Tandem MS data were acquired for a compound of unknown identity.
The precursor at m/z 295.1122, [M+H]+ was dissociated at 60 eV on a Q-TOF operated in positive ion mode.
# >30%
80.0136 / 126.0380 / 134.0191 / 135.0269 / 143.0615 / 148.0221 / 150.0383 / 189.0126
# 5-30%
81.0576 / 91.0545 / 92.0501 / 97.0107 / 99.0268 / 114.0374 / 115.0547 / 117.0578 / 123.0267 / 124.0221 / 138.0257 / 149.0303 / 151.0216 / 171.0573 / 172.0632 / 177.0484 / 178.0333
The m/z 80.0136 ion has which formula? C4H2NO+
Which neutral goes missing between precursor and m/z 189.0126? C5H14O2
Anyone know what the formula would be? C14H18N2O3S
Present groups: alcohol, thiophene
What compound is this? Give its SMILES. CCOCC(O)Cn1nc(-c2ccc(C)s2)ccc1=O
What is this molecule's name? 2-(3-ethoxy-2-hydroxypropyl)-6-(5-methylthiophen-2-yl)-2,3-dihydropyridazin-3-one
